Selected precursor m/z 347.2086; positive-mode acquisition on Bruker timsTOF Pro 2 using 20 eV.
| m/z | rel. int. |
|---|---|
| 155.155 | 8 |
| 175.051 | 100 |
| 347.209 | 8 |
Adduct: [M+H]+
Formula: C18H26N4O3
Precursor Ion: C18H27N4O3+
Groups: amide, alcohol, methoxy, tertiary amine, pyridine, piperazine, pyrazole
Smiles: COc1cccn2ncc(C(=O)N3CCN(CC(C)(C)O)CC3C)c12
